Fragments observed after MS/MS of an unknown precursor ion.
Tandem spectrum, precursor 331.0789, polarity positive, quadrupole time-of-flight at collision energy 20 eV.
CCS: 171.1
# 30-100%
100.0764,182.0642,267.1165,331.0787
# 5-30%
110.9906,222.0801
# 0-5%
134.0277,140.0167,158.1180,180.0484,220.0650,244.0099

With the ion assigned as [M+H]+, the free molecule has mass 331.0789 - 1.0073 = 330.0716.
Accurate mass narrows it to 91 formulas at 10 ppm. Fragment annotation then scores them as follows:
C12H16FN4O2PS +0.2 ppm, 100%
C8H13F3N6O3S -1.7 ppm, 100%
C13H18N2O4S2 +2.5 ppm, 100%
C9H17F2N4O3PS -3.3 ppm, 100%
Candidate C13H18N2O4S2 preferred (+2.5 ppm, RDBE 6); candidates such as C8H13F3N6O3S achieve the same coverage only with more heteroatom kinds.
Peak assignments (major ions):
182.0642 C9H12NOS+, loss of C4H7NO3S
134.0277 C4H8NO2S+, loss of C9H11NO2S
110.9906 C5H3OS+, loss of C8H16N2O3S
100.0764 C5H10NO+, loss of C8H9NO3S2
Bond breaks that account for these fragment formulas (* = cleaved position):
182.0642 *CC1CN(C(=O)c2cccs2)C1
134.0277 *N1CC(CS(*)(=O)=O)C1
110.9906 *C(=O)c1cccs1
100.0764 *CC1CN(C(*)=O)C1
Record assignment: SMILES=O=C(c1cccs1)N1CC(CS(=O)(=O)N2CCOCC2)C1; formula=C13H18N2O4S2
